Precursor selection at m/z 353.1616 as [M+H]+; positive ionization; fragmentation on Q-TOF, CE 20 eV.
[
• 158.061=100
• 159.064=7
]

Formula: C19H20N4O3
Product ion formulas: 158.061 C10H8NO+
Which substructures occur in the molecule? amide, benzene ring, indole, pyrrolidine
SMILES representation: Cc1nnc(C23COCC2CN(C(=O)c2cc4ccccc4n2C)C3)o1
